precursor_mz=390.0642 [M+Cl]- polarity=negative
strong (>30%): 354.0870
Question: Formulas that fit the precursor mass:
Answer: C17H17F3NO2P (-0.3 ppm), C15H14N7O2P (+0.4 ppm), C16H13F4N3O2 (+1.2 ppm), C19H15F2N3S (-1.9 ppm), C12H20F2N3O3PS (+4.8 ppm); 47 CHNOPSFCl formulas within 5 ppm
Question: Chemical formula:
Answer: C16H13F4N3O2
Question: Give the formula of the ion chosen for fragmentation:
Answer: C16H13ClF4N3O2-
Question: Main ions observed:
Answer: 354.0870 C16H12F4N3O2-
Question: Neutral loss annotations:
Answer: ClH (hydrogen chloride) to 354.0870
Question: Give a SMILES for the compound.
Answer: NC1(C(=O)Nc2ccc(Oc3ccc(C(F)(F)F)cn3)c(F)c2)CC1
Question: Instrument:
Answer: Orbitrap ID-X
Question: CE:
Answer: NCE 20%
